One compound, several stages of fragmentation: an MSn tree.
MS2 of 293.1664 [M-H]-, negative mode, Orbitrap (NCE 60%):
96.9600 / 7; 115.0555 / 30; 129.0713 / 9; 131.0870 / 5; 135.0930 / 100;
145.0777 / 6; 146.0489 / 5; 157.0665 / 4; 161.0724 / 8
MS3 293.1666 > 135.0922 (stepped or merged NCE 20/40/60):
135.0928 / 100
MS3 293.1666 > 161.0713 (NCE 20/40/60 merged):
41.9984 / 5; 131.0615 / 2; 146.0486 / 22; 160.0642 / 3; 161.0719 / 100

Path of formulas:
C19H21N2O- -(C11H10O)-> C8H11N2-
C19H21N2O- -(C10H12)-> C9H9N2O-
FORMULA	C19H22N2O
SMILES	Cc1cc(C)c(NC(=O)C2CC2c2ccccc2C)c(C)n1
